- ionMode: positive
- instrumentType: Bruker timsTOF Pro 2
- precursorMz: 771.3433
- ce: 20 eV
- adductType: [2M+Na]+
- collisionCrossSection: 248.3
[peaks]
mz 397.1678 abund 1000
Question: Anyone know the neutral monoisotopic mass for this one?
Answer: 374.1776
Question: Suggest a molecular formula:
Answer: C19H26N4O2S
